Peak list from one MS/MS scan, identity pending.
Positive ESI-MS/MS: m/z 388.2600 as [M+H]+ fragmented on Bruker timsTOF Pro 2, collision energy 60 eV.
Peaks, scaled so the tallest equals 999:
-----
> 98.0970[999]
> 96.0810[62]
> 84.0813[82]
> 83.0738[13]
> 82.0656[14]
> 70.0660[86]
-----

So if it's [M+H]+, the molecule itself is 388.2600 - 1.0073 = 387.2527 Da.
Of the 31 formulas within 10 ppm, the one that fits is C22H33N3O3 (+1.4 ppm, RDBE 8).
Sub-formulas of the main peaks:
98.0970 C6H12N+, loss of C16H22N2O3
96.0810 C6H10N+, loss of C16H24N2O3
84.0813 C5H10N+, loss of C17H24N2O3; tetrahydropyridinium (piperidine type)
70.0660 C4H8N+, loss of C18H26N2O3
For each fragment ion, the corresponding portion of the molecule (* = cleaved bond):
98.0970 *C1CCCN(C)C1
96.0810 *C1CCCN(C)C1
Taken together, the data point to CC=Cc1ccc(OCC(=O)N2CCN(C3CCCN(C)C3)CC2)c(OC)c1 (C22H33N3O3).
